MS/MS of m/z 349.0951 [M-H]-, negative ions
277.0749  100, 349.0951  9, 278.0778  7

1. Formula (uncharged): C17H19ClN2O4
2. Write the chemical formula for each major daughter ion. 277.0749 C14H14ClN2O2-
3. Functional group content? carboxylic acid, amide, benzene ring, indole, aryl chloride
4. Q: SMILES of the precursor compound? O=C(O)CCN(CC1CCCO1)C(=O)c1cc2ccc(Cl)cc2[nH]1
5. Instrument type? Bruker timsTOF Pro 2
6. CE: 20 eV
7. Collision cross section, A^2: 254.5
